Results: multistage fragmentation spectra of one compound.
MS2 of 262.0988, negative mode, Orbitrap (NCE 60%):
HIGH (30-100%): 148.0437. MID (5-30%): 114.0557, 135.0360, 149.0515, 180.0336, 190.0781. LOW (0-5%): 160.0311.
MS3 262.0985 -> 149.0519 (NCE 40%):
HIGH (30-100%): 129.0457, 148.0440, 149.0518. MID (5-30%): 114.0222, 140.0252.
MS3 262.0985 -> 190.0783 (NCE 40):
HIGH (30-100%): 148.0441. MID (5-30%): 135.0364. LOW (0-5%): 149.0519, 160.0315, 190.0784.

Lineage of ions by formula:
C13H13FN3O2- -(C5H7NO2)-> C8H6FN2-
C13H13FN3O2- -(C3H4O2)-> C10H9FN3-
Adduct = [M-H]-
Formula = C13H14FN3O2
Smiles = O=C(O)C1CCCN1Cc1nc2c(F)cccc2[nH]1
Name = (2R)-1-[(4-fluoro-1H-1,3-benzodiazol-2-yl)methyl]pyrrolidine-2-carboxylic acid
